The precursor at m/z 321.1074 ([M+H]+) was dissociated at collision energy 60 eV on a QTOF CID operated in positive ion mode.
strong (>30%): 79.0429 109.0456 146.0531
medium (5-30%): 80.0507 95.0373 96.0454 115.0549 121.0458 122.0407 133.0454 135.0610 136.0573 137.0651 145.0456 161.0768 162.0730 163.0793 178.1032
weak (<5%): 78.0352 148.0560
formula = C16H17FN2O2S
smiles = CC1CC(c2ccc(F)cc2)CN1S(=O)(=O)c1cccnc1
